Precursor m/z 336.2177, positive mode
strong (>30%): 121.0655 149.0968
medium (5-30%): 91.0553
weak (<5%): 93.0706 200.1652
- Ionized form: [M+H]+
- Possible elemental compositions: C12H29N7O2S (+0.2 ppm), C19H29NO4 (+2.3 ppm), C17H34FNS2 (-3.7 ppm), C14H27F2N5O2 (-8.5 ppm); 16 CHNOPSFCl formulas within 10 ppm
- What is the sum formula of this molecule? C19H29NO4
- Translate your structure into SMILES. COCC1CN(C(=O)C(C)(C)c2ccccc2OC)CC(C)(C)O1
- MS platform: Bruker timsTOF Pro 2
- CE: 40 eV
- Collision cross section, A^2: 175.3
